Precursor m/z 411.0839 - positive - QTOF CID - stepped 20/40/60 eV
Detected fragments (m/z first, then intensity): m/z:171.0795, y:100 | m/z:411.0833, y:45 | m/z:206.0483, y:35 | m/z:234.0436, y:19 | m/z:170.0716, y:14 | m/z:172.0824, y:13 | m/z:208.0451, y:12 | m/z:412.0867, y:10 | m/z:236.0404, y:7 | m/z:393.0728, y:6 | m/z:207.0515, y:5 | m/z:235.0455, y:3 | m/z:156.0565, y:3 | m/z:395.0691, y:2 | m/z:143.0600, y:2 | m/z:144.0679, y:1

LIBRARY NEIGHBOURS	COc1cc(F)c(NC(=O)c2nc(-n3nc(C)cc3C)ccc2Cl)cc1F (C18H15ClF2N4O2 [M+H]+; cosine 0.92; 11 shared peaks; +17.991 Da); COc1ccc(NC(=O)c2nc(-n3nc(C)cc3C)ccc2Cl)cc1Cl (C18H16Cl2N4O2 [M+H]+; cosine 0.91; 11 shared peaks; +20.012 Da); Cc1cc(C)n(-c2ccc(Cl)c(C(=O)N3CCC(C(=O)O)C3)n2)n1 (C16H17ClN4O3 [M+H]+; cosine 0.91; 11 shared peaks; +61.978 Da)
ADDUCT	[M+H]+
FORMULA	C18H14ClF3N4O2
NEUTRAL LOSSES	H2O (water) to 393.0728
RDBE	12
SMILES	Cc1cc(C)n(-c2ccc(Cl)c(C(=O)Nc3ccc(OC(F)(F)F)cc3)n2)n1
